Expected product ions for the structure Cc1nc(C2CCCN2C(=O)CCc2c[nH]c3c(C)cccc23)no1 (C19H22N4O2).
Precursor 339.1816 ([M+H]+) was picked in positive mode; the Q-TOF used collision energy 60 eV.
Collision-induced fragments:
• 144.0813 → 100;
• 143.0734 → 14;
• 115.0550 → 7;
• 142.0658 → 5;
• 70.0655 → 4;
• 91.0547 → 3;
• 129.0576 → 2
